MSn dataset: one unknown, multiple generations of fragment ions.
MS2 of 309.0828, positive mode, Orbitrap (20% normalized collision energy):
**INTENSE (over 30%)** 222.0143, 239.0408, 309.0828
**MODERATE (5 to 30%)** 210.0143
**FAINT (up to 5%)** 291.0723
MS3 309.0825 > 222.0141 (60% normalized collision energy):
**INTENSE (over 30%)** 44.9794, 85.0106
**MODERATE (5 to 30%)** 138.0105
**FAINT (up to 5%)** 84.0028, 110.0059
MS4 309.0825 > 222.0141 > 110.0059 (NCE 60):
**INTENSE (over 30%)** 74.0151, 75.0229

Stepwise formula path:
C15H18ClN2OS+ -(C4H9NO)-> C11H9ClNS+ -(C6H5Cl)-> C5H4NS+
1. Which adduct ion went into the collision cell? [M+H]+
2. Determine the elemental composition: C15H17ClN2OS
3. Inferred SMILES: C(C)CC(=O)NCCc1csc(-c2ccc(Cl)cc2)n1
4. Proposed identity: Azoramide
